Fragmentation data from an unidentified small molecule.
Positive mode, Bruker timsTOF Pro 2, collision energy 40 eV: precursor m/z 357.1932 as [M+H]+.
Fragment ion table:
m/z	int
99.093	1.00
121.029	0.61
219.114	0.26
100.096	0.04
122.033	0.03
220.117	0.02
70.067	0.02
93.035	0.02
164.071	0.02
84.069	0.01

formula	C19H24N4O3
smiles	O=C(c1ccccc1O)N1CCN(Cc2nc(C3CCCC3)no2)CC1
name	2-{4-[(3-cyclopentyl-1,2,4-oxadiazol-5-yl)methyl]piperazine-1-carbonyl}phenol
